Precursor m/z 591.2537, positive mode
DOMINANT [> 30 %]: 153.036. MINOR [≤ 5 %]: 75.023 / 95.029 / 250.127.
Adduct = [2M+H]+
Neutral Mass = 295.1220
Formula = C15H18FNO4
Smiles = CC1CCCN(C(=O)c2ccc(OC)cc2F)C1C(=O)O
Name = 1-(2-fluoro-4-methoxybenzoyl)-3-methylpiperidine-2-carboxylic acid
Instrument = Bruker timsTOF Pro 2
Collision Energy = 60 eV
Ccs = 231.9
